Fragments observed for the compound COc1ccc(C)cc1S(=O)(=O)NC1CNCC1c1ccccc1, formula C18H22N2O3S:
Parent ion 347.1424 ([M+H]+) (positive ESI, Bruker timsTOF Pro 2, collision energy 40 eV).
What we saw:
77.039  5 C6H5+
91.055  25 C7H7+
93.070  5 C7H9+
103.055  3 C8H7+
104.052  2
105.070  4 C8H9+
115.055  4 C9H7+
117.068  20 C9H9+
118.065  4 C8H8N+
127.055  9 C10H7+
128.063  27 C10H8+
129.070  100 C10H9+
132.081  5 C9H10N+
137.060  3
139.022  5 C7H7OS+
144.081  6 C10H10N+
146.097  68 C10H12N+
169.033  2 C8H9O2S+
185.027  2 C8H9O3S+
Collision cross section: 182.9
